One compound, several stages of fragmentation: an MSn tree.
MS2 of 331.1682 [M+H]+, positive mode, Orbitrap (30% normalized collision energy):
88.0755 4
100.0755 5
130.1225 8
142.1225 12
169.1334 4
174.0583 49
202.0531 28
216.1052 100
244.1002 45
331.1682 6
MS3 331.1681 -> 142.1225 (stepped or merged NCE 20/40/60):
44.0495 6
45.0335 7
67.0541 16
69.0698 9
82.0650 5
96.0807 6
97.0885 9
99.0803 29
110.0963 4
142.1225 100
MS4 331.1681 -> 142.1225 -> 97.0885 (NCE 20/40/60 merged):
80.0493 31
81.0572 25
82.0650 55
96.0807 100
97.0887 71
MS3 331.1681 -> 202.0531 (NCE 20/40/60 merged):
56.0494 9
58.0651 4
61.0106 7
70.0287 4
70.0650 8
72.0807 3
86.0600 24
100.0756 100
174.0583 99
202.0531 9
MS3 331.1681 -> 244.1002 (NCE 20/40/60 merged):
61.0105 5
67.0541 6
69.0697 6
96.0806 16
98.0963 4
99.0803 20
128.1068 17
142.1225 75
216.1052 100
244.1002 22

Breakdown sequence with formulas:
C15H27N2O4S+ -(C7H11NO3S)-> C8H16NO+ -(C2H5O)-> C6H11N+
C15H27N2O4S+ -(C7H15NO)-> C8H12NO3S+
C15H27N2O4S+ -(C4H9NO)-> C11H18NO3S+
Question: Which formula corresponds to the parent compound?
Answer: C15H26N2O4S
Question: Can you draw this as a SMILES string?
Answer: C1CN(C(=O)CSCC(=O)N2CCC(C)C(OC)C2)CCO1
